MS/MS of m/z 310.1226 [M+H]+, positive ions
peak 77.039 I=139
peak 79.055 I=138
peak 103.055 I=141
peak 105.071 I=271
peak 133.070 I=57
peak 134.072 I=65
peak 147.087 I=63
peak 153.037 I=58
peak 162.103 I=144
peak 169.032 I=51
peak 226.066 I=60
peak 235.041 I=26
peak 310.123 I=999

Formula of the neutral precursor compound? C14H19N3O3S. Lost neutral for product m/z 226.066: C5H8O. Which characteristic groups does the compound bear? sulfonamide, benzene ring. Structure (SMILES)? CCc1ccc(S(=O)(=O)Nc2noc(C(C)(C)C)n2)cc1. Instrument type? Bruker timsTOF Pro 2. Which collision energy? stepped 20/40/60 eV. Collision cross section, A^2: 173.7.
